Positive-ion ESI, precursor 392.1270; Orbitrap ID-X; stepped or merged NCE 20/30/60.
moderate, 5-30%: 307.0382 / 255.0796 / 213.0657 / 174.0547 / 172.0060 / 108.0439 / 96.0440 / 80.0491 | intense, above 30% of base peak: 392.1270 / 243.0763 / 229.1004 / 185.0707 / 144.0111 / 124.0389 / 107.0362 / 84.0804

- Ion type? [M+H]+
- Molecular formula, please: C18H21N3O5S
- Propose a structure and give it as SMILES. Cn1cc(S(=O)(=O)N2CCCCC2)cc1C(=O)Nc1ccc2c(c1)OCO2
